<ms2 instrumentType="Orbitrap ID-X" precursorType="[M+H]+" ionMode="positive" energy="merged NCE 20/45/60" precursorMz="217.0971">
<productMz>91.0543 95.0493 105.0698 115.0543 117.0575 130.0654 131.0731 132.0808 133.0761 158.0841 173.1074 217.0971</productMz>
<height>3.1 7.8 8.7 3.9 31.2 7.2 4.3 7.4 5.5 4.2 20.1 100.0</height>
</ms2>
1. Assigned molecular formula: C12H12N2O2
2. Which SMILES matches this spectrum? Cc1nn(-c2ccccc2)c(C)c1C(=O)O
